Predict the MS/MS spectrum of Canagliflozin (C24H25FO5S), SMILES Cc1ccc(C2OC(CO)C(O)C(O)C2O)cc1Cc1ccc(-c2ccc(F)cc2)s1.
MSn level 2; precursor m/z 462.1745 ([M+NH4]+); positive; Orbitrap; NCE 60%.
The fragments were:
strong (>30%): 191.033 119.085 147.080
medium (5-30%): 117.070 91.054 131.085 105.070 171.081 45.033 55.018 159.080 161.096
